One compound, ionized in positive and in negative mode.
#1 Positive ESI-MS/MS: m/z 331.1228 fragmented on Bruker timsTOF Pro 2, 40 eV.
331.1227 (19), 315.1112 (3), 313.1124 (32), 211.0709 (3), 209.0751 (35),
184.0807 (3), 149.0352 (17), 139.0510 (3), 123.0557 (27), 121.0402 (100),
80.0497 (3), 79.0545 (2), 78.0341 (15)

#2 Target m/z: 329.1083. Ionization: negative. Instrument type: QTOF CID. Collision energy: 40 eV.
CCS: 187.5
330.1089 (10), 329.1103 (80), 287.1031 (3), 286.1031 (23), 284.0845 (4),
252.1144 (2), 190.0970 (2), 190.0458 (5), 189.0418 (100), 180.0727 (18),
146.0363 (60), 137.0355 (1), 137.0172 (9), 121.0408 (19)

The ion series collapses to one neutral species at 330.1155 from 331.1228 as [M+H]+, 330.1156 from 329.1083 as [M-H]-.
{"formula": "C16H18N4O2S", "fragments": "from the [M+H]+ precursor, 313.1124 C16H17N4OS+, 209.0751 C10H13N2OS+, 149.0352 C7H5N2O2+, 123.0557 C6H7N2O+, 121.0402 C6H5N2O+", "smiles": "O=C(Nc1nc2c(s1)CCCCCC2)c1ccc(C(N)=O)cn1"}
